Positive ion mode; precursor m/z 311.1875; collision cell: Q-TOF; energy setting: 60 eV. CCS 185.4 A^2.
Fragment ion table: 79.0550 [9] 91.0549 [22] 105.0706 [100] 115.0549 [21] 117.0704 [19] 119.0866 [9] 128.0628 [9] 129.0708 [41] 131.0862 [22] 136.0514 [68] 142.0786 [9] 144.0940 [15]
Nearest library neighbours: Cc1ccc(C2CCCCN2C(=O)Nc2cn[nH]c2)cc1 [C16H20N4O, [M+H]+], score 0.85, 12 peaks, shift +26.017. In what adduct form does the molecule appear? [M+H]+. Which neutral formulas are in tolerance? C18H22N4O (+2.8 ppm), C8H23FN10S (-3.1 ppm), C10H26N6O3S (+4.9 ppm), C15H26N4OS (-8.1 ppm); 23 CHNOPSFCl formulas within 10 ppm. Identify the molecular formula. C18H22N4O. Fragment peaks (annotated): 136.0514 C6H6N3O+, 131.0862 C10H11+, 129.0708 C10H9+, 105.0706 C8H9+, 91.0549 C7H7+. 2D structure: Cc1ccccc1C1CCN(C(=O)Nc2ccnnc2C)CC1. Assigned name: 4-(2-methylphenyl)-N-(3-methylpyridazin-4-yl)piperidine-1-carboxamide.
